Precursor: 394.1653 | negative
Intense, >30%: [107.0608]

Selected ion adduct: [M+Cl]-. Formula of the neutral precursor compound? C18H25N5O3. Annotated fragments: 107.0608 C6H7N2-. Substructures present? amide; piperidine; pyrazole. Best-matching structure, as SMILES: Cc1noc(C2(C)CCN(C(=O)c3n[nH]c4c3CC(C)OC4C)CC2)n1. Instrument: Orbitrap ID-X. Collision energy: NCE 60%.
